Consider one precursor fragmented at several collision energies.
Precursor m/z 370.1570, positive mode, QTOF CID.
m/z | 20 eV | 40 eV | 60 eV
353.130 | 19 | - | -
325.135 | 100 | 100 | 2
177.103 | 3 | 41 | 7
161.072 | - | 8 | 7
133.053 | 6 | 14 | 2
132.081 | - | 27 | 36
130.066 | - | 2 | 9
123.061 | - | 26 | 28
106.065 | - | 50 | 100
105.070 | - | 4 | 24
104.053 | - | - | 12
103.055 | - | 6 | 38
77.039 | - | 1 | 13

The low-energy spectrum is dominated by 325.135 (C19H18FN2O2+), the high-energy spectrum by 106.065 (C7H8N+).
Q: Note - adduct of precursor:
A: [M+H]+
Q: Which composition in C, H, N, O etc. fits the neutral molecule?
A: C20H20FN3O3
Q: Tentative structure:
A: NC(=O)Cc1ccc(NC2CC(=O)N(CCc3ccc(F)cc3)C2=O)cc1
